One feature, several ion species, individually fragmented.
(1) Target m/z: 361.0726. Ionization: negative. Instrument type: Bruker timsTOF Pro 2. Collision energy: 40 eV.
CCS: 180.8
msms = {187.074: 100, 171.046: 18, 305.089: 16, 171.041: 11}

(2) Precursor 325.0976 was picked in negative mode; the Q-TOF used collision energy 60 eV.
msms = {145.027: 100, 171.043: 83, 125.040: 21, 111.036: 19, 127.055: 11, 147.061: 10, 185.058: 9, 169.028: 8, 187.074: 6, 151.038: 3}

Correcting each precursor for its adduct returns 326.1032 from 361.0726 as [M+Cl]-; 326.1049 from 325.0976 as [M-H]-.
{"formula": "C16H14F4N2O", "fragments": "from the [M+Cl]- precursor, 305.089 C16H12F3N2O-; 187.074 C10H10F3-", "smiles": "CCC(C(=O)Nc1ccncc1F)c1cccc(C(F)(F)F)c1"}
